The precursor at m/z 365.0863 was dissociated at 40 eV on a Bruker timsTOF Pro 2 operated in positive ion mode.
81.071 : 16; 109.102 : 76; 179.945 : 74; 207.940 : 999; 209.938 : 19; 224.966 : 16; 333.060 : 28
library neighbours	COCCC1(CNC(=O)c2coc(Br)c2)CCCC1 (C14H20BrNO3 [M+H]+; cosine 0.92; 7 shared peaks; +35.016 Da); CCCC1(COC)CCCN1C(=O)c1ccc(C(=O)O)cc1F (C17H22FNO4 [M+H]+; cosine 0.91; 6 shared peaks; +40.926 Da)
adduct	[M+H]+
neutral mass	364.0786
formula	C17H21BrN2O2
rdbe	8
groups	amide, methoxy, nitrile, benzene ring, pyrrolidine, aryl bromide
smiles	CCCC1(COC)CCCN1C(=O)c1cccc(C#N)c1Br
